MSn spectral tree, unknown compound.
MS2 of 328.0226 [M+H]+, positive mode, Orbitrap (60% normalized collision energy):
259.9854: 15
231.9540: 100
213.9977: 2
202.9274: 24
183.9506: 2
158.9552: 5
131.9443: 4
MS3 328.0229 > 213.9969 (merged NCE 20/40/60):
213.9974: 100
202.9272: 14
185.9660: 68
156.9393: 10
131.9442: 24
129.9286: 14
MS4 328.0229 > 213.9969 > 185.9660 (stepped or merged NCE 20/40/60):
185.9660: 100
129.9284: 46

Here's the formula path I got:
C11H15BrN5S+ -(C4H6N2S)-> C7H9BrN3+ -(C2H4)-> C5H5BrN3+
What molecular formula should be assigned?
C11H14BrN5S
Elucidated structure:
CSc1ncc(Br)c(NCCCn2ccnc2)n1
